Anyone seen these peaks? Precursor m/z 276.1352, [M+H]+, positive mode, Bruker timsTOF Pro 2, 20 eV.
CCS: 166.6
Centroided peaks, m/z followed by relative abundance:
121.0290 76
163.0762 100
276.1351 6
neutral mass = 275.1270
formula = C14H17N3O3
rdbe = 8
smiles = c1(OC(C)C)ccc(C(=O)Nc2nonc2CC)cc1
